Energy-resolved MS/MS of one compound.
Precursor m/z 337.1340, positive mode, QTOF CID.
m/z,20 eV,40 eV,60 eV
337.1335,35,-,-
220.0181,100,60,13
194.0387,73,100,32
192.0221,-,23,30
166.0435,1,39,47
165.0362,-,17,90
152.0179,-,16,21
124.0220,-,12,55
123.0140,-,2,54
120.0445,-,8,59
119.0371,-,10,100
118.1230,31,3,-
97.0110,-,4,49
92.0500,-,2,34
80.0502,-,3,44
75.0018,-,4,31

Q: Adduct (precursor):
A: [M+H]+
Q: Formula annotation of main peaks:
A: 220.0181 C9H6N3O2S+; 194.0387 C8H8N3OS+; 192.0221 C8H6N3OS+; 166.0435 C7H8N3S+; 118.1230 C6H16NO+; 92.0500 C6H6N+; 80.0502 C5H6N+
Q: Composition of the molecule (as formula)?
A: C15H20N4O3S
Q: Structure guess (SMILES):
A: CC(C)(C)C(CO)NC(=O)Nc1nnc(C=Cc2ccco2)s1
